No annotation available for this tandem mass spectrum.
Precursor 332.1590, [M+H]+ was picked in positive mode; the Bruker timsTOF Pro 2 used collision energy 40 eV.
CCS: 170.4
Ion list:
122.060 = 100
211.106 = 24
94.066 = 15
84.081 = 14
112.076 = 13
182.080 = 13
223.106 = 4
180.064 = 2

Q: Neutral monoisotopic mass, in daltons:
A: 331.1508
Q: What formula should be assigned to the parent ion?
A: C15H21F3N3O2+
Q: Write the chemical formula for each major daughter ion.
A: 223.106 C9H14F3N2O+; 211.106 C8H14F3N2O+; 182.080 C7H11F3NO+; 122.060 C7H8NO+; 112.076 C6H10NO+; 84.081 C5H10N+
Q: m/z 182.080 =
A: C7H11F3NO+
Q: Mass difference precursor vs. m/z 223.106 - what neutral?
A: C6H7NO
Q: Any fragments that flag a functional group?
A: 84.081 = tetrahydropyridinium (piperidine type)
Q: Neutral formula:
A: C15H20F3N3O2
Q: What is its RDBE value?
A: 6
Q: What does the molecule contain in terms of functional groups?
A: amide; phenol; tertiary amine; pyridine; piperidine; trifluoromethyl
Q: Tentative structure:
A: Cc1ccc(O)c(CN2CCCC(C(=O)NCC(F)(F)F)C2)n1
